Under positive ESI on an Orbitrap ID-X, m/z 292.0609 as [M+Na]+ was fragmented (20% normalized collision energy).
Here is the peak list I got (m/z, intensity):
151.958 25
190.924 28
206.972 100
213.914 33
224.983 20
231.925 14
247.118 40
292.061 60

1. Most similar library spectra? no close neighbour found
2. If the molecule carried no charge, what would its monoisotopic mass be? 269.0722
3. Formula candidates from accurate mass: C15H12ClN3 (-1.1 ppm), C12H15NO4S (-1.9 ppm), C9H13F2NO6 (+2.2 ppm), C10H9F2N5O2 (-2.8 ppm), C13H16FNS2 (+3.2 ppm); 9 CHNOPSFCl formulas within 5 ppm
4. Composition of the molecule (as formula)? C12H15NO4S
5. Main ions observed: 206.972 C7H4NaO4S+
6. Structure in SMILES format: O=C(O)c1ccccc1S(=O)(=O)N1CCCCC1
